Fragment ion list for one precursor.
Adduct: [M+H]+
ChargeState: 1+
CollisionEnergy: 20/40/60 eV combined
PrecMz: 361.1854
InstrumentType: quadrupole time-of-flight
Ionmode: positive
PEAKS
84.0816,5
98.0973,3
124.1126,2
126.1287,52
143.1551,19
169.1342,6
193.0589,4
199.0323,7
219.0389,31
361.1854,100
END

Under [M+H]+, neutral M equals 361.1854 - 1.0073 = 360.1781 Da.
10 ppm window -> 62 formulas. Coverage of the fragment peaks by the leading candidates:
C9H23F3N10S +0.4 ppm, 96%
C17H27F2N2O2P +0.8 ppm, 100%
C16H23F3N4O2 +2.3 ppm, 100%
Parsimony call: C16H23F3N4O2 (+2.3 ppm, RDBE 6) beats C17H27F2N2O2P, which covers the fragments equally but needs more heteroatom kinds.
Assign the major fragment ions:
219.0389 C8H6F3N2O2+, loss of C8H18N2
199.0323 C8H5F2N2O2+, loss of C8H19FN2
193.0589 C7H8F3N2O+, loss of C9H16N2O
169.1342 C9H17N2O+, loss of C7H7F3N2O
143.1551 C8H19N2+, loss of C8H5F3N2O2
126.1287 C8H16N+, loss of C8H8F3N3O2
98.0973 C6H12N+, loss of C10H12F3N3O2
84.0816 C5H10N+, loss of C11H14F3N3O2; tetrahydropyridinium (piperidine type)
Fragment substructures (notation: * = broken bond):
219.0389 *C(=O)Nc1cnc(C(F)(F)F)cc1OC
193.0589 *Nc1cnc(C(F)(F)F)cc1OC
169.1342 *C(=O)NC1CCN(CCC)CC1
143.1551 *NC1CCN(CCC)CC1
The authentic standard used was 1-[4-methoxy-6-(trifluoromethyl)pyridin-3-yl]-3-(1-propylpiperidin-4-yl)urea, C16H23F3N4O2, SMILES CCCN1CCC(NC(=O)Nc2cnc(C(F)(F)F)cc2OC)CC1.
